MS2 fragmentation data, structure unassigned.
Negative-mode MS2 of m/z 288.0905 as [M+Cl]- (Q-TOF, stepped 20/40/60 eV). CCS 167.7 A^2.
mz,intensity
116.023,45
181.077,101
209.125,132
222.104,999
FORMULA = C15H15N3O
RDBE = 10
SMILES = CC(CO)(Nc1ccc(C#N)cn1)c1ccccc1
NAME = 6-[(1-hydroxy-2-phenylpropan-2-yl)amino]pyridine-3-carbonitrile
